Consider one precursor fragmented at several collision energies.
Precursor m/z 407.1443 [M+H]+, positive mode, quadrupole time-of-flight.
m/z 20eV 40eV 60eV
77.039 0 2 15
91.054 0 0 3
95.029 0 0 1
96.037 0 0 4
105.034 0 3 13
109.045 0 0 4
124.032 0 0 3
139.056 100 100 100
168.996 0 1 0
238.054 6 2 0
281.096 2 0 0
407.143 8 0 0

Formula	C20H23FN2O4S
Name	N-[(3-fluoro-4-methoxyphenyl)methyl]-N-methyl-3-(pyrrolidine-1-sulfonyl)benzamide
Smiles	COc1ccc(CN(C)C(=O)c2cccc(S(=O)(=O)N3CCCC3)c2)cc1F
